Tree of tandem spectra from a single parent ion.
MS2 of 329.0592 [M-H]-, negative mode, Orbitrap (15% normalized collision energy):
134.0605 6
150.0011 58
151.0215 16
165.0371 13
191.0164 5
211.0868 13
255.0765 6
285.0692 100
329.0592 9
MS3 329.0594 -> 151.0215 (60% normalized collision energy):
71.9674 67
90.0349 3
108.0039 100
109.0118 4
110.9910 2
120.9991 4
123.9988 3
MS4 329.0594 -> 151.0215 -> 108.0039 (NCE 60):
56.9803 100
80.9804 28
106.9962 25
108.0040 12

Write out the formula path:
C16H13N2O4S- -(C8H6N2O3)-> C8H7OS- -(C2H3O)-> C6H4S-
FORMULA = C16H14N2O4S
SMILES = c1cc(C(C)=O)ccc1NC(=O)CSc1ncccc1C(=O)O
